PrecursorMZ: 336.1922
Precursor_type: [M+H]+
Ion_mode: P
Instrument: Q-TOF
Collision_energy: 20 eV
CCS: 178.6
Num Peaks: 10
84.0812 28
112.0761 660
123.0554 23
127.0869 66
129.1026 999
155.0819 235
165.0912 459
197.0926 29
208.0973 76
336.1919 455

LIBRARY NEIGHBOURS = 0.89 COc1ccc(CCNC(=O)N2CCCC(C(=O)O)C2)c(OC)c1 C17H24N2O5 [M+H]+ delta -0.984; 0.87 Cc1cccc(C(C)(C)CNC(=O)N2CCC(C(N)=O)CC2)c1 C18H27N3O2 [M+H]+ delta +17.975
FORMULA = C17H25N3O4
FRAGMENTS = 208.0973 C11H14NO3+, 165.0912 C10H13O2+, 155.0819 C7H11N2O2+, 129.1026 C6H13N2O+, 112.0761 C6H10NO+
SMILES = COc1ccc(CCNC(=O)N2CCC(C(N)=O)CC2)c(OC)c1
